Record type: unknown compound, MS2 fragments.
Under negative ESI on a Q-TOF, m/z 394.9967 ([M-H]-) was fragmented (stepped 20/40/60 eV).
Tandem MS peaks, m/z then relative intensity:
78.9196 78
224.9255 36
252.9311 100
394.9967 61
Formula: C18H13BrN4S
Smiles: Brc1ccccc1-c1nnc(SCc2cccc3cccnc23)[nH]1
